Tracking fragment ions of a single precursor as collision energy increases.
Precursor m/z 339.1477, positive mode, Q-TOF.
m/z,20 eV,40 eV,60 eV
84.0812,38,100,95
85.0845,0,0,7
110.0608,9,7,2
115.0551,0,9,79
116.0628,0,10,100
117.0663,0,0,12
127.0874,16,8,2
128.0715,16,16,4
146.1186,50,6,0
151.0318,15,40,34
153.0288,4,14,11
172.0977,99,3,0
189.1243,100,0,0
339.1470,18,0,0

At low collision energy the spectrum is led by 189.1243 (C8H17N2O3+); at high energy, 116.0628 (C9H8+) takes over.
ADDUCT: [M+H]+
FRAGMENTS: 189.1243 C8H17N2O3+; 172.0977 C8H14NO3+; 151.0318 C9H8Cl+; 146.1186 C7H16NO2+; 128.0715 C6H10NO2+; 127.0874 C6H11N2O+; 116.0628 C9H8+; 115.0551 C9H7+
FORMULA: C17H23ClN2O3
SMILES: c1ccc(Cl)c2c1C(NC(=O)N1CCCC(OCCO)C1)CC2
